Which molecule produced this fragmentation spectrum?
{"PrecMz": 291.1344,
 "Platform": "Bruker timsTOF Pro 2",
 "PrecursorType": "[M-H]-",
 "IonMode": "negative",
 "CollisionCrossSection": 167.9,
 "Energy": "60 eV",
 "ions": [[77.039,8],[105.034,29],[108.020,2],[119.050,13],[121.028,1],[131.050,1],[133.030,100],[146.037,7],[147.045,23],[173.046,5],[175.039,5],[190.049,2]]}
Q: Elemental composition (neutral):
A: C15H20N2O4
Q: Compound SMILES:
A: COc1ccc2c(c1)OCC(C(=O)NCCNC(C)=O)C2
